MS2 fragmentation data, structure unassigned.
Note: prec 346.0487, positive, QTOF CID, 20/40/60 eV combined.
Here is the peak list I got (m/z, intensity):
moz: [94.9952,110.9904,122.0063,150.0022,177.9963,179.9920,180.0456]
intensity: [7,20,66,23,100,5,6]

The [M+H]+ assignment implies a neutral mass of 346.0487 - 1.0073 = 345.0414 Da.
Taking C15H11N3O5S from the 108 candidates at 10 ppm (-1.5 ppm error, RDBE 12).
Fragment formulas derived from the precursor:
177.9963 C8H4NO2S+, loss of C7H8N2O3
150.0022 C7H4NOS+, loss of C8H8N2O4
122.0063 C6H4NS+, loss of C9H8N2O5
So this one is N-(2-methoxy-5-nitrophenyl)-5-(thiophen-2-yl)-1,3-oxazole-4-carboxamide, C15H11N3O5S, with SMILES c1c([N+](=O)[O-])ccc(OC)c1NC(=O)c1ncoc1-c1cccs1.
